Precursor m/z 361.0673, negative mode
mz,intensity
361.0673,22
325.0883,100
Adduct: [M+Cl]-
Formula: C11H22N2O5S2
Fragments: 325.0883 C11H21N2O5S2-
Rdbe: 2
Smiles: COC1(CNS(=O)(=O)C2CC2)CCN(S(C)(=O)=O)CC1
Instrument: Orbitrap ID-X
Collision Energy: NCE 15%
